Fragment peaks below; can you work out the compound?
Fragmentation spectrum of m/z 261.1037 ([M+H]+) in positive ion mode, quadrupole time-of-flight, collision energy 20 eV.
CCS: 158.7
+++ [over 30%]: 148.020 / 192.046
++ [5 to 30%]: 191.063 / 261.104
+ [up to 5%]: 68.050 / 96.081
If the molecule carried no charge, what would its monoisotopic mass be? 260.0961. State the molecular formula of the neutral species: C14H13FN2O2. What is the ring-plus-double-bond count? 9. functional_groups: amide; nitrile; benzene ring; morpholine; aryl fluoride. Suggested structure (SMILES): N#Cc1cc(C(=O)N2CCOCC23CC3)ccc1F.
